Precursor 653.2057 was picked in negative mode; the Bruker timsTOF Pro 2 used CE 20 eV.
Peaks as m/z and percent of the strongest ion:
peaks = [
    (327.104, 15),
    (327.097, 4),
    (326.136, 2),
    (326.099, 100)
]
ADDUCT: [2M-H]-
FORMULA: C14H18FN3O3S
